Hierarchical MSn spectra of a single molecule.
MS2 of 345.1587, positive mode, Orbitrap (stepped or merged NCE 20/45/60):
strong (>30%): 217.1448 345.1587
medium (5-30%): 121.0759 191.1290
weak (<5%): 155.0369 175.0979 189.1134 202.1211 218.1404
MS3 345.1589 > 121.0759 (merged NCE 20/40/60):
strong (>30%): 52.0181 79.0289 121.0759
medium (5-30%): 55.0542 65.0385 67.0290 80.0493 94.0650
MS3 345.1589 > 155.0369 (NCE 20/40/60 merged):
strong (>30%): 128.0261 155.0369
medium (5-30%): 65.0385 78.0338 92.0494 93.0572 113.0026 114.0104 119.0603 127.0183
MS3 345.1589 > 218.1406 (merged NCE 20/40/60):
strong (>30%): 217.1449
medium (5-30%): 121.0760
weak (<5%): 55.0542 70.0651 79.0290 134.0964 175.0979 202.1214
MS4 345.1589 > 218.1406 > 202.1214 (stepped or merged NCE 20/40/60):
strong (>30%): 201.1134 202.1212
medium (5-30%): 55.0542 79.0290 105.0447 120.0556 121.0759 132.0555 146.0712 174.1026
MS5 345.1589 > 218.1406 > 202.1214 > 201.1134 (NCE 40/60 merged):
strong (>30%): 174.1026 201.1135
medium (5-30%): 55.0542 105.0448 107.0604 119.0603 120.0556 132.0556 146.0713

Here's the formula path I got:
C17H22ClN6+ -(C10H13ClN4)-> C7H9N2+
C17H22ClN6+ -(C10H14N4)-> C7H8ClN2+
C17H22ClN6+ -(C6H6ClN)-> C11H16N5+ -(H2N)-> C11H14N4+ -(H)-> C11H13N4+
Question: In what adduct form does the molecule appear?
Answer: [M+H]+
Question: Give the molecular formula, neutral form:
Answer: C17H21ClN6
Question: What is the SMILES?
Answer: Clc1cnccc1N1CCN(c2cc(N3CCCC3)ncn2)CC1
Question: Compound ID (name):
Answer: 4-[4-(3-CHLOROPYRIDIN-4-YL)PIPERAZIN-1-YL]-6-(PYRROLIDIN-1-YL)PYRIMIDINE
